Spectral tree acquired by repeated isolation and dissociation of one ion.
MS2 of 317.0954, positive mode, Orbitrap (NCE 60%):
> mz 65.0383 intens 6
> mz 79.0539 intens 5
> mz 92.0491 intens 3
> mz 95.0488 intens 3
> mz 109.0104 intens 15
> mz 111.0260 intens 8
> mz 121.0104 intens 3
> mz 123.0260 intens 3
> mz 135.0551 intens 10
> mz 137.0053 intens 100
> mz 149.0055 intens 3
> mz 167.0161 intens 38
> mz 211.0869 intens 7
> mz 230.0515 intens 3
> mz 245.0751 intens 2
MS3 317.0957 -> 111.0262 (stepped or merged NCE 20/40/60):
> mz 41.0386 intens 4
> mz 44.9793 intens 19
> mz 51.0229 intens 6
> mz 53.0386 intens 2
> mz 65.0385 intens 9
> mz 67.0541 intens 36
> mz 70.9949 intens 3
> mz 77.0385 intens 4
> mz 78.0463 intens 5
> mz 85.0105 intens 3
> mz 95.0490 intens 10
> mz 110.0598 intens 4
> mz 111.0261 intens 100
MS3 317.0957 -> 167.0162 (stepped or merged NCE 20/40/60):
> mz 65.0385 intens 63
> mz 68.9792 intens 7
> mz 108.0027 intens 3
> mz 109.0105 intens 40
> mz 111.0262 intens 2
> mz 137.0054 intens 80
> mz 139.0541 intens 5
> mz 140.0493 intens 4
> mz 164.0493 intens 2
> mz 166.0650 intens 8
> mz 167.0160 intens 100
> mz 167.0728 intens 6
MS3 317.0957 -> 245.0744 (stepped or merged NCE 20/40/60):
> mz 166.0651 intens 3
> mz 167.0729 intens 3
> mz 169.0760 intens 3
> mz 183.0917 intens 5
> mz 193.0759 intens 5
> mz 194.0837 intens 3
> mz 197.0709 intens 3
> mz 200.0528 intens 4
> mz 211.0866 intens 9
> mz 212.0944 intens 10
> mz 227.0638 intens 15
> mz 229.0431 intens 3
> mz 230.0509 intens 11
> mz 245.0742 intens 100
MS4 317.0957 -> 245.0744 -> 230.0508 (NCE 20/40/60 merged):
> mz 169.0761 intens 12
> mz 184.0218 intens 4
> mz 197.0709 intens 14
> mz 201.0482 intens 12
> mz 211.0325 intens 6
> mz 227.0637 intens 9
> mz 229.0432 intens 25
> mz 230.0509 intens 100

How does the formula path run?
C16H17N2O3S+ -(C10H10N2O3)-> C6H7S+
C16H17N2O3S+ -(C8H10N2O)-> C8H7O2S+
C16H17N2O3S+ -(C3H4O2)-> C13H13N2OS+ -(CH3)-> C12H10N2OS+
1. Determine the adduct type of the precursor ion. [M+H]+
2. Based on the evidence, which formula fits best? C16H16N2O3S
3. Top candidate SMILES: CC(=O)Nc1cccc(NC(=O)c2cc3c(s2)CCOC3)c1
